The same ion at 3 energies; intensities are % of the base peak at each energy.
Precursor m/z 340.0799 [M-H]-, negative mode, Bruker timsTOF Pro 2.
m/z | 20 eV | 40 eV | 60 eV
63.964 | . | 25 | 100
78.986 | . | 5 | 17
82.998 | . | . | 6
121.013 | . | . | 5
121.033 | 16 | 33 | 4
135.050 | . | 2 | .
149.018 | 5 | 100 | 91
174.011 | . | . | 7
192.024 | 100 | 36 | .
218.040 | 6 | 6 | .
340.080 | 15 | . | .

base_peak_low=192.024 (C8H6N3OS-); base_peak_high=63.964 (O2S-)
{"fragments": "192.024 C8H6N3OS-; 149.018 C7H5N2S-; 121.033 C4H9O2S-; 78.986 CH3O2S-; 63.964 O2S-", "formula": "C14H19N3O3S2", "smiles": "c1(C(=O)NCCS(=O)(=O)C(C)(C)C)cc(-c2cccs2)n[nH]1"}
